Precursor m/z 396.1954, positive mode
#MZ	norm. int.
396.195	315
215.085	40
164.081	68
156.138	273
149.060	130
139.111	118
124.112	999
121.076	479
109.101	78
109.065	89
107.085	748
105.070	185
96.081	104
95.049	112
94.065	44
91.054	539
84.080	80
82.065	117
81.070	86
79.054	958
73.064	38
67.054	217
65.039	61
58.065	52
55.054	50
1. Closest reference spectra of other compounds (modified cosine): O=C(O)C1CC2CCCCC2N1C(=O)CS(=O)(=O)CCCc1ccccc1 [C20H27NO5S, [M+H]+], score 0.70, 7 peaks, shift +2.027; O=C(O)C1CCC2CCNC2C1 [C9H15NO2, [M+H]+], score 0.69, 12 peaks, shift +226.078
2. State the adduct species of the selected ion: [M+H]+
3. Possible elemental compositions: C19H29N3O4S (+0.6 ppm), C22H26ClN5 (+1.1 ppm), C19H27ClFN5O (-1.8 ppm), C17H34NO5PS (-3.6 ppm); 38 CHNOPSFCl formulas within 5 ppm
4. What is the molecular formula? C19H29N3O4S
5. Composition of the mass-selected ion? C19H30N3O4S+
6. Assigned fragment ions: 156.138 C9H18NO+; 124.112 C8H14N+; 121.076 C7H9N2+; 107.085 C8H11+; 105.070 C8H9+; 91.054 C7H7+; 79.054 C6H7+; 67.054 C5H7+
7. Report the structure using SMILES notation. CCS(=O)(=O)Nc1ccc(NC(=O)NC2C(C)C(OC)C23CCC3)cc1C
8. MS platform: Orbitrap ID-X
9. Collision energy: merged NCE 20/30/60
